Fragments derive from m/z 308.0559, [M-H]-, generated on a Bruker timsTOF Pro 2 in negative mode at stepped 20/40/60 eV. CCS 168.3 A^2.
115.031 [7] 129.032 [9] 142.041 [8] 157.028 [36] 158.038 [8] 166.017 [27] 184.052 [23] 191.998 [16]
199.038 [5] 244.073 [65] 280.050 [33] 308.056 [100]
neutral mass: 309.0629
candidate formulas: C12H12ClN5O3 (+1.0 ppm), C12H11F4NO4 (+2.4 ppm), C10H11N7O3S (-4.0 ppm), C12H14F3NO3S (-4.8 ppm); 66 CHNOPSFCl formulas within 10 ppm
formula: C12H12ClN5O3
groups: amide; benzene ring; aryl chloride
smiles: O=C(Nc1cc(-n2cnnn2)ccc1Cl)C1COCCO1
name: N-[2-chloro-5-(1H-1,2,3,4-tetrazol-1-yl)phenyl]-1,4-dioxane-2-carboxamide
